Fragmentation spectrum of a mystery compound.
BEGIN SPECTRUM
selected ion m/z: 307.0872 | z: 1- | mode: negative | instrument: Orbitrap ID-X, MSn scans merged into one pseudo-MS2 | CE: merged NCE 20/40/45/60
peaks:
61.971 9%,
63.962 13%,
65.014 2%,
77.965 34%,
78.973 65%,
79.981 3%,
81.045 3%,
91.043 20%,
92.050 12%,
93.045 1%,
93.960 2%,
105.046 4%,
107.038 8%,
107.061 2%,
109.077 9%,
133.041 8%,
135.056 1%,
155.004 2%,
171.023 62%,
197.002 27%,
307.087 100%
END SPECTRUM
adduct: [M-H]-
precursor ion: C13H15N4O3S-
fragments: 197.002 C7H5N2O3S-; 171.023 C6H7N2O2S-; 92.050 C6H6N-; 91.043 C6H5N-; 78.973 HNO2S-; 77.965 NO2S-; 63.962 O2S-; 61.971 NOS-
formula: C13H16N4O3S
groups: amide, sulfonamide, benzene ring, pyrazole
smiles: CCn1ncc(C(=O)Nc2ccc(S(N)(=O)=O)cc2)c1C
